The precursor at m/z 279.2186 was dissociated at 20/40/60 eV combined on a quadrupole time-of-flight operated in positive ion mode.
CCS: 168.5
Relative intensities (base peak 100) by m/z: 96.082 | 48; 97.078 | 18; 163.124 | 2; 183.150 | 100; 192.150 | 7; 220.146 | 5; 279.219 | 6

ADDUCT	[M+H]+
NEUTRAL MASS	278.2107
PRECURSOR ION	C15H27N4O+
FRAGMENTS	183.150 C10H19N2O+, 97.078 C5H9N2+, 96.082 C6H10N+
FORMULA	C15H26N4O
RDBE	5
GROUPS	amide, tertiary amine, piperidine, imidazole
SMILES	CCCNC(=O)CN1CCCCC1c1nccn1CC
